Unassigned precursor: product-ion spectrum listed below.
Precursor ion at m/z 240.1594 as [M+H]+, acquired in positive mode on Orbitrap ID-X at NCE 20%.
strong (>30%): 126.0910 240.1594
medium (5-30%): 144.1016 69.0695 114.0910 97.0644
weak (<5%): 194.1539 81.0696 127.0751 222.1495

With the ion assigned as [M+H]+, the free molecule has mass 240.1594 - 1.0073 = 239.1521.
6 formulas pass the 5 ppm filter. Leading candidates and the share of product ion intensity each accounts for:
C13H21NO3 -0.1 ppm, 100%
C11H23F2NS +0.8 ppm, 9%
C6H21N7OS -3.0 ppm, 15%
C7H22N5O2P +4.2 ppm, 32%
C10H22FNO4 -4.9 ppm, 2%
C13H21NO3 accounts for m/z 222.1495 as C13H20NO2+, something the runner-up C7H22N5O2P cannot do.
Fragment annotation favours C13H21NO3, with a -0.1 ppm error and RDBE of 4.
Which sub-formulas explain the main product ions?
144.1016 C7H14NO2+, loss of C6H8O
126.0910 C7H12NO+, loss of C6H10O2
114.0910 C6H12NO+, loss of C7H10O2
97.0644 C6H9O+, loss of C7H13NO2
69.0695 C5H9+, loss of C8H13NO3
Confirmed: C1CCC(C(=O)NC2CCC(C(=O)O)CC2)C1 (C13H21NO3).
